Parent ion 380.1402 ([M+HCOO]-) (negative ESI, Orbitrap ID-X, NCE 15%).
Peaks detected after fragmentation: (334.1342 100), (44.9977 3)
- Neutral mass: 335.1416
- Report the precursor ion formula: C16H22N5O4S-
- For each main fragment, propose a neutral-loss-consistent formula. 334.1342 C15H20N5O2S-
- Annotate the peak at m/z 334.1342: C15H20N5O2S-
- What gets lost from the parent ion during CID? CH2O2 (formic acid from the adduct) to 334.1342
- State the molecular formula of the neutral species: C15H21N5O2S
- double_bond_equivalents: 8
- Moieties: amide; alcohol; piperidine; imidazole
- Can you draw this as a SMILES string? NC(=O)C1(O)CCN(c2nn3cc(C4CCCC4)nc3s2)CC1
